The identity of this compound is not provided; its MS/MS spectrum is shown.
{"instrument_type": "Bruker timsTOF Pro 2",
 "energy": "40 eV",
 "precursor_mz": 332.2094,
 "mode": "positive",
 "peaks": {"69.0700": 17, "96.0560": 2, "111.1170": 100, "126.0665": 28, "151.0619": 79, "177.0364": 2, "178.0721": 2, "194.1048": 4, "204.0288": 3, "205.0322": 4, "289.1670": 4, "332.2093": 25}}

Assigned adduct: [M+H]+. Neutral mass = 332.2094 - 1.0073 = 331.2021 Da.
16 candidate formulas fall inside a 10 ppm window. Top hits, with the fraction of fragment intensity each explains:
C12H28F3N5S +1.1 ppm, 93%
C17H25N5O2 +3.9 ppm, 96%
C12H26ClN9 +6.5 ppm, 84%
C14H26F5N3 -7.7 ppm, 91%
Preferred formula C17H25N5O2 -- +3.9 ppm, RDBE 8, strongest fragment support.
So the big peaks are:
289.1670 C15H21N4O2+, loss of C2H5N
194.1048 C8H12N5O+, loss of C9H14O
151.0619 C6H7N4O+, loss of C11H19NO
111.1170 C8H15+, loss of C9H11N5O2
69.0700 C5H9+, loss of C12H17N5O2
Fragment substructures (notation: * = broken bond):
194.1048 *N(C)Cc1nnc2c(=O)n(C)ccn12
151.0619 *c1nnc2c(=O)n(C)ccn12
111.1170 *C1CC(C)CC(C)C1
69.0700 *C(C)CC(*)C
Confirmed: CC1CC(C)CC(C(=O)N(C)Cc2nnc3c(=O)n(C)ccn23)C1 (C17H25N5O2).
